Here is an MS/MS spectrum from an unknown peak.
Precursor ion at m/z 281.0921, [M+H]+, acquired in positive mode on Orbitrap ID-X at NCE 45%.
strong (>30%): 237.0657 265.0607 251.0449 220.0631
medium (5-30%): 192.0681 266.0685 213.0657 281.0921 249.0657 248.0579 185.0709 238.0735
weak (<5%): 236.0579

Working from [M+H]+: M = 281.0921 - 1.0073 = 280.0848 Da.
Note: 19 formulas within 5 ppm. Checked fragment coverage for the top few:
C16H12N2O3 +0.1 ppm, 100%
C7H14FN6O3P -0.3 ppm, 100%
C8H13F5N2O3 +0.7 ppm, 93%
C9H17F4O3P -1.1 ppm, 93%
Result: C16H12N2O3 (+0.1 ppm, RDBE 12). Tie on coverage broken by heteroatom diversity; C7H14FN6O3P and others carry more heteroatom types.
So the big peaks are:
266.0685 C15H10N2O3+, loss of a methyl radical (CH3)
265.0607 C15H9N2O3+, loss of CH4
251.0449 C14H7N2O3+, loss of C2H6
249.0657 C15H9N2O2+, loss of methanol (CH4O)
248.0579 C15H8N2O2+, loss of CH5O
238.0735 C14H10N2O2+, loss of C2H3O
237.0657 C14H9N2O2+, loss of C2H4O
220.0631 C14H8N2O+, loss of C2H5O2
192.0681 C13H8N2+, loss of C3H5O3
Substructures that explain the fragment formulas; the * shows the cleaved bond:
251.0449 *Oc1c(O*)c2nccc3c4ccccc4n(c1=O)c23
220.0631 *c1c(*)c2nccc3c4ccccc4n(c1=O)c23
Structural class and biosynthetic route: Alkaloids; Tryptophan alkaloids; Carboline alkaloids
The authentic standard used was 4,5-DIMETHOXYCANTHIN-6-ONE, C16H12N2O3, SMILES COc1c(OC)c2nccc3c4ccccc4n(c1=O)c23.
